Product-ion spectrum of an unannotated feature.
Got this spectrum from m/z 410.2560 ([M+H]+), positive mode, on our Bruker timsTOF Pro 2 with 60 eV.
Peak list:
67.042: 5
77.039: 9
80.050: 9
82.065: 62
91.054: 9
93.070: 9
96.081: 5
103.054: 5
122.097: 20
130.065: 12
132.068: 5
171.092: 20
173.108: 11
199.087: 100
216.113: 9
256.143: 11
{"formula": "C23H31N5O2", "smiles": "Cc1cc(C)n(-c2ccc(C(=O)NC3CC4CCC(C3)N4CC(=O)N(C)C)cc2)n1", "name": "4-(3,5-dimethyl-1H-pyrazol-1-yl)-N-{8-[(dimethylcarbamoyl)methyl]-8-azabicyclo[3.2.1]octan-3-yl}benzamide"}
